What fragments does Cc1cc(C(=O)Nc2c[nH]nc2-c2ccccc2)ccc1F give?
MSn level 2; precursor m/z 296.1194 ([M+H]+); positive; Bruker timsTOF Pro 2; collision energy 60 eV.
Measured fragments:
83.030; 31 | 89.040; 3 | 109.046; 100 C7H6F+ | 137.040; 14 C8H6FO+ | 137.052; 4
CCS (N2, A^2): 176.4
